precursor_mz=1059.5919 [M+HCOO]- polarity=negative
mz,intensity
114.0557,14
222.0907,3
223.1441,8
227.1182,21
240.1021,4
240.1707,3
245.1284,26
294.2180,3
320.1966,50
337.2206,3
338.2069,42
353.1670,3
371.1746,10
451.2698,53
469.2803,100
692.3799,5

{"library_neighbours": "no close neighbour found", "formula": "C58H78N8O8", "precursor_ion": "C59H79N8O10-", "fragments": "320.1966 C17H26N3O3-, 240.1707 C12H22N3O2-, 223.1441 C12H19N2O2-", "smiles": "C1(OCC#CC#CCOC2Cc3ccccc3C2NC(=O)C2CCCN2C(=O)C(NC(=O)C(C)NC)C2CCCCC2)Cc2ccccc2C1NC(=O)C1CCCN1C(=O)C(NC(=O)C(C)NC)C1CCCCC1", "instrument": "Orbitrap ID-X", "collision_energy": "20% (normalized)"}
